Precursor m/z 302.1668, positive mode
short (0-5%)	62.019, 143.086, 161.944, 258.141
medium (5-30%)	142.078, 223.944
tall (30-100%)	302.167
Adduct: [M+H]+
Formula: C17H20FN3O
Fragments: 142.078 C6H9FN3+
Groups: alcohol; benzene ring; pyrimidine; aryl fluoride
Smiles: CCc1ncnc(NCC2(c3ccccc3)CC(O)C2)c1F
Instrument: Orbitrap ID-X
Collision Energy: NCE 20%
